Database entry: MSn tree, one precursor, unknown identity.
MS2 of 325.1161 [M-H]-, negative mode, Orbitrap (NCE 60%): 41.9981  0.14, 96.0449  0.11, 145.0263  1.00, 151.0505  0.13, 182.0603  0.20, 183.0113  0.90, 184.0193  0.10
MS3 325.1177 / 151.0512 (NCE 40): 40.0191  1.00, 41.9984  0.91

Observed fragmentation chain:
C16H16F3N2O2-, minus C9H9F3 gives C7H7N2O2-
State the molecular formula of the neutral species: C16H17F3N2O2
Candidate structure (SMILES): O=C(NC1CC1)C1CCCN1C(=O)c1cccc(C(F)(F)F)c1
